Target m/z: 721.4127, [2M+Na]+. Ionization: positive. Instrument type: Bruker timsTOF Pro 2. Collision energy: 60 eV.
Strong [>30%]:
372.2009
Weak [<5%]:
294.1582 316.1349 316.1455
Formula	C17H27N5O3
Fragments	372.2009 C17H27N5NaO3+
Smiles	COC1CC(c2nc(C)n[nH]2)N(C(=O)C2CC(=O)N(C(C)(C)C)C2)C1
